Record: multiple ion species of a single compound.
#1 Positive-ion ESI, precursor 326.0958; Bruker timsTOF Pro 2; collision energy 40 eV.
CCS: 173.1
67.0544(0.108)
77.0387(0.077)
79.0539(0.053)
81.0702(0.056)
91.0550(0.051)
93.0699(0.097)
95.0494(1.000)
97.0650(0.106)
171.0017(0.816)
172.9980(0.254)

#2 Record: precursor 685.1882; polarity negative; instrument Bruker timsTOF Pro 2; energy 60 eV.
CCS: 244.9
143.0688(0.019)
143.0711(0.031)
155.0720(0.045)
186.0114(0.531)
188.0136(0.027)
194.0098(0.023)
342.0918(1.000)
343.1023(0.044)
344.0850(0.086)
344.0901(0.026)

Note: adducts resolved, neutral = 343.0991 from 326.0958 as [M+H-H2O]+; 343.0977 from 685.1882 as [2M-H]-.
Q: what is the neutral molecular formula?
C16H19ClFNO4
Peak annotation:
from the [2M-H]- precursor, 342.0918 C16H18ClFNO4-; 143.0711 C7H11O3-
SMILES:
Clc1c(C)ccc(C(=O)NCC(C(=O)O)C2CCOCC2)c1F
